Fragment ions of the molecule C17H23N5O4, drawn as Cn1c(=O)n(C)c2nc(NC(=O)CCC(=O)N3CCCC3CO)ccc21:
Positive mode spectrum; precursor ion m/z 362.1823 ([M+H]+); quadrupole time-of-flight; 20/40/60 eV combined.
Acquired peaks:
above 30% of base peak: [184.0977 [C9H14NO3+]]
5-30%: [261.0991 [C12H13N4O3+], 100.0403 [C4H6NO2+], 85.0657 [C5H9O+], 162.0668 [C8H8N3O+], 215.0932 [C11H11N4O+]]
below 5%: [166.0869 [C9H12NO2+], 102.0923 [C5H12NO+], 233.1040 [C11H13N4O2+], 84.0819 [C5H10N+], 112.0400 [C5H6NO2+], 362.1833 [C17H24N5O4+], 156.1025 [C8H14NO2+], 138.0921 [C8H12NO+]]
Collision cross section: 190.2
